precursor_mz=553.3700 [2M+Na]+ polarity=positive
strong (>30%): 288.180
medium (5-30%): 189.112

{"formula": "C13H23N5O", "fragments": "288.180 C13H23N5NaO+, 189.112 C8H14N4Na+", "groups": "primary amine, urea, pyrrolidine, imidazole", "smiles": "CC(C)CNC(=O)N1CC(N)C(c2cn(C)cn2)C1", "instrument": "Bruker timsTOF Pro 2", "collision_energy": "stepped 20/40/60 eV", "ccs": "235.1"}
